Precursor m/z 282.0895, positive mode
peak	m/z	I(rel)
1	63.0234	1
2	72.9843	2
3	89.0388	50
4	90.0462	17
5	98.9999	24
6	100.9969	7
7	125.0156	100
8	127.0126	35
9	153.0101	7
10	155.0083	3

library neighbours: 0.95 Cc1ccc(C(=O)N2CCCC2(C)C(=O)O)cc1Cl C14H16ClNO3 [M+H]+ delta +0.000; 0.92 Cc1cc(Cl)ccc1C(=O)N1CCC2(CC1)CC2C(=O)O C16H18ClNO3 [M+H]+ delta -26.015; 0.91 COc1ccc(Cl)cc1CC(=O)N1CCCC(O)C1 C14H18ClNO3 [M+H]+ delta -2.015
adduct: [M+H]+
formula: C14H16ClNO3
fragments: 153.0101 C8H6ClO+; 125.0156 C7H6Cl+; 90.0462 C7H6+; 89.0388 C7H5+
groups: carboxylic acid; amide; benzene ring; pyrrolidine; aryl chloride
smiles: Cc1cc(Cl)cc(C(=O)N2CCC(C)(C(=O)O)C2)c1
name: 1-(3-chloro-5-methylbenzoyl)-3-methylpyrrolidine-3-carboxylic acid
instrument: Bruker timsTOF Pro 2
collision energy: 60 eV
ccs: 164.5
